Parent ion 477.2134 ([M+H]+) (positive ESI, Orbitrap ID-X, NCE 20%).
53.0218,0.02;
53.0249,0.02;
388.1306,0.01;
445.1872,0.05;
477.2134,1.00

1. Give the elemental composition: C26H28N4O5
2. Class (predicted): Organoheterocyclic compounds > Pyridines and derivatives > Phenylpyridines
3. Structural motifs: amide; methoxy; benzene ring; pyridine; pyrazole
4. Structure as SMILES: COCCCNC(=O)c1cc(-c2ccc(OC)c(OC)c2)nc2n[nH]c(-c3ccc(OC)cc3)c12
5. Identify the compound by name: 6-(3,4-dimethoxyphenyl)-3-(4-methoxyphenyl)-N-(3-methoxypropyl)-2H-pyrazolo[3,4-b]pyridine-4-carboxamide
